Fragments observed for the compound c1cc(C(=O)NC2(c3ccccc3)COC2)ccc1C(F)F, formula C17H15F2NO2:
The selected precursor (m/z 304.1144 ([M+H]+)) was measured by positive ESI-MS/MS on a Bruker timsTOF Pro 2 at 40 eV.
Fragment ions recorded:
mz,intensity,formula
77.0399,3,
79.0555,3,
91.0554,3,
103.0554,6,
105.0709,12,
115.0554,5,
127.0362,67,C7H5F2+
133.0662,3,
154.0474,11,C8H6F2N+
155.0320,100,C8H5F2O+
172.0573,3,C8H8F2NO+
CCS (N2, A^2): 170.2
